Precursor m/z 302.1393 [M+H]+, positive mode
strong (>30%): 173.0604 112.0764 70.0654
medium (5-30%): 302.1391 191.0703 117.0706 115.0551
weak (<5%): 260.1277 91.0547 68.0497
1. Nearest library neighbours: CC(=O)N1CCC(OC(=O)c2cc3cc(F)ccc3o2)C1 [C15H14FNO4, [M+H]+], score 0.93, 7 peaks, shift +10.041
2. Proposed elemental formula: C17H19NO4
3. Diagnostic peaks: 70.0654 = pyrrolinium (proline/pyrrolidine immonium)
4. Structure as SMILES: CC(=O)N1CCC(OC(=O)c2cc3cc(C)c(C)cc3o2)C1
5. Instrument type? Bruker timsTOF Pro 2
6. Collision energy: stepped 20/40/60 eV
7. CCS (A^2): 182.0
